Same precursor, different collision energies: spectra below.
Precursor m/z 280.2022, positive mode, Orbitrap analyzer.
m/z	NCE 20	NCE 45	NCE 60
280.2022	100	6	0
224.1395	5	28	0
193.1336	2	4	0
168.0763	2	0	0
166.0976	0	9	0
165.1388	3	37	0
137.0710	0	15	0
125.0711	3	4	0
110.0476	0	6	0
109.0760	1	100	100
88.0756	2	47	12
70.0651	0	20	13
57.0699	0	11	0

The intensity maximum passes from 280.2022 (C15H26N3O2+) at low energy to 109.0760 (C6H9N2+) at high energy.
Adduct: [M+H]+
Fragments: 224.1395 C11H18N3O2+; 165.1388 C10H17N2+; 137.0710 C7H9N2O+; 109.0760 C6H9N2+; 88.0756 C4H10NO+; 70.0651 C4H8N+; 57.0699 C4H9+
Formula: C15H25N3O2
Smiles: Cc1nn(CC(C)C)c(C)c1CC(=O)N1CC(C)(O)C1
